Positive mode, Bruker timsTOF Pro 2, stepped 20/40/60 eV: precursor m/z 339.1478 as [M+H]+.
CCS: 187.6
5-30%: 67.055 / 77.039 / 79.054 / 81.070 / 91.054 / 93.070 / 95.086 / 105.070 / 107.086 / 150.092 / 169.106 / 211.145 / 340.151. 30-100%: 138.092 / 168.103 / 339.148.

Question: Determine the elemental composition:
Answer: C17H23ClN2O3
Question: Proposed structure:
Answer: O=C(NCCOc1ccc(Cl)cc1)N1CCC2(CCOCC2)C1
